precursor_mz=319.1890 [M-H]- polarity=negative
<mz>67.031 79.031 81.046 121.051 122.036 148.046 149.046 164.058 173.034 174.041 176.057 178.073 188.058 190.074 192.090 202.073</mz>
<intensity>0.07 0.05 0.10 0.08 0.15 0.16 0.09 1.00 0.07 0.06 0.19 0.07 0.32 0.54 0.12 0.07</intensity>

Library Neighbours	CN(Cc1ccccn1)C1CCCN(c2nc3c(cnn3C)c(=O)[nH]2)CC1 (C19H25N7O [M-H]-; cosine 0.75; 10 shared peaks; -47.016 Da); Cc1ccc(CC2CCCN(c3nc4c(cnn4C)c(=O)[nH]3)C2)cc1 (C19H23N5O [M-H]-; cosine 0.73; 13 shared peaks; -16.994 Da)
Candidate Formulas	C15H24N6O2 (+0.6 ppm), C17H33ClOS (+6.9 ppm), C17H30F2OS (-7.1 ppm), C16H33O2PS (+7.5 ppm), C12H28N6O2S (-9.9 ppm); 20 CHNOPSFCl formulas within 10 ppm
Formula	C15H24N6O2
Fragments	190.074 C8H8N5O-, 188.058 C8H6N5O-, 164.058 C6H6N5O-
Smiles	CC1CN(CC(C)(C)O)CCN1c1nc2c(cnn2C)c(=O)[nH]1
Instrument	Bruker timsTOF Pro 2
Collision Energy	60 eV
Ccs	185.0
